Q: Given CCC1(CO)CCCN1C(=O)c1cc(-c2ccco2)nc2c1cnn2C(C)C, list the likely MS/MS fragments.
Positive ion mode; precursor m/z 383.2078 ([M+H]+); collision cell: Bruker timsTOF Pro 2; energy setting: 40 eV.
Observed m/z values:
质荷比	相对强度	归属
341.1617	100	C18H21N4O3+
226.0983	65	C13H12N3O+
254.0931	43	C14H12N3O2+
212.0468	20	C11H6N3O2+
186.0670	15	C10H8N3O+
383.2091	13	C21H27N4O3+
184.0514	12	C10H6N3O+
185.0593	10
Collision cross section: 199.2
